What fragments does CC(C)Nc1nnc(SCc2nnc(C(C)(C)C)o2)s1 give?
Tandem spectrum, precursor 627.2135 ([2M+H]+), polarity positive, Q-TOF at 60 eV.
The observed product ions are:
Peak m/z | Int. | annotation
:--- | :--- | :---
102.013 | 18 | C2H4N3S+
114.013 | 34 | 
140.094 | 21 | 
141.103 | 7 | C7H13N2O+
144.060 | 75 | C5H10N3S+
156.059 | 78 | 
171.059 | 43 | C7H11N2OS+
175.024 | 34 | 
216.024 | 6 | 
314.110 | 100 | C12H20N5OS2+
